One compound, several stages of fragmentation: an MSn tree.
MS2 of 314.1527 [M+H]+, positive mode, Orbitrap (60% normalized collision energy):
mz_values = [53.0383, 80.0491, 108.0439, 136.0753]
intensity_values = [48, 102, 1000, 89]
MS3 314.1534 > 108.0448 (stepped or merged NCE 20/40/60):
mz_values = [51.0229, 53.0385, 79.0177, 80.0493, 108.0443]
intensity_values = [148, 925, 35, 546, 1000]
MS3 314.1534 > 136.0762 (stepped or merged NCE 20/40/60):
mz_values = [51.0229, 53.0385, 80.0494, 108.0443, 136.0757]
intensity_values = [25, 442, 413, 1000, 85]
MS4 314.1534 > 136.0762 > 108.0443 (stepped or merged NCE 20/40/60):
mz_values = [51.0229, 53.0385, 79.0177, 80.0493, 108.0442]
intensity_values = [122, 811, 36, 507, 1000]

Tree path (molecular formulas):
C14H24N3O3S+ -(C8H18N2O2S)-> C6H6NO+
C14H24N3O3S+ -(C6H14N2O2S)-> C8H10NO+ -(C2H4)-> C6H6NO+
FORMULA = C14H23N3O3S
SMILES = CCOc1ccc(CN2CCN(S(=O)(=O)CC)CC2)cn1
NAME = 1-(ETHANESULFONYL)-4-[(6-ETHOXYPYRIDIN-3-YL)METHYL]PIPERAZINE
